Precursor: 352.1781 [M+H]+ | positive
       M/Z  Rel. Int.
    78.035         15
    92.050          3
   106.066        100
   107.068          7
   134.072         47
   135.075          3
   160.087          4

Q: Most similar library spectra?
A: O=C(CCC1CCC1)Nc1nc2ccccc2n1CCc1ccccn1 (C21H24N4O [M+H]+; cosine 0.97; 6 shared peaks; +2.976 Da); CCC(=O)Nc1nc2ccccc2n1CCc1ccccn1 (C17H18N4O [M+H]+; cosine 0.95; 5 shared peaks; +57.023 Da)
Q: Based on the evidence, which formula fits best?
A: C19H21N5O2
Q: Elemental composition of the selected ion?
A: C19H22N5O2+
Q: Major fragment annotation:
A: 160.087 C9H10N3+; 134.072 C7H8N3+; 106.066 C7H8N+; 92.050 C6H6N+; 78.035 C5H4N+
Q: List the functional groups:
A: amide; benzene ring; pyridine; imidazole
Q: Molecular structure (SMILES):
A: CC(=O)NC(C)C(=O)Nc1nc2ccccc2n1CCc1ccccn1
Q: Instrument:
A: Bruker timsTOF Pro 2
Q: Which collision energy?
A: 60 eV
